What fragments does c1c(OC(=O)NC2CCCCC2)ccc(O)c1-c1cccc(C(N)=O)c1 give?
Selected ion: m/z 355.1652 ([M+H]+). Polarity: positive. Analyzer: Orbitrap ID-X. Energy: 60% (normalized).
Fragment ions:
44.013 8
109.028 8
128.062 8
129.070 24
139.054 7
141.070 65
157.065 42
169.065 48
185.060 46
187.076 31
203.071 8
213.055 100
